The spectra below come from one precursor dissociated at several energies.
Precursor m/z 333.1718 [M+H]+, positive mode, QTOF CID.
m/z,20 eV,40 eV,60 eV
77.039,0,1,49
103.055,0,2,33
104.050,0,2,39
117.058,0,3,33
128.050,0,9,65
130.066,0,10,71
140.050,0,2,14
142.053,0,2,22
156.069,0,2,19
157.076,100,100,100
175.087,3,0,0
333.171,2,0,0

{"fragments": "157.076 C10H9N2+; 156.069 C10H8N2+; 142.053 C9H6N2+; 140.050 C10H6N+; 130.066 C9H8N+; 128.050 C9H6N+; 117.058 C8H7N+; 104.050 C7H6N+", "formula": "C20H20N4O", "smiles": "NC(=O)C1Cc2ccccc2CN1Cc1cnn(-c2ccccc2)c1"}
